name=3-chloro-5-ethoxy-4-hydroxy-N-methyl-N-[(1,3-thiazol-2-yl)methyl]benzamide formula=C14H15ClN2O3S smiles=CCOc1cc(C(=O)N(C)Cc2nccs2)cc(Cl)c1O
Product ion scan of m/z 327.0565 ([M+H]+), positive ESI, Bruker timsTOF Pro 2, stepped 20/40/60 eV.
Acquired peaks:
**major (>30%)** 199.016,170.985
**moderate (5-30%)** 142.990,107.013,129.048,79.018,86.006,114.995,327.057
CCS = 177.5
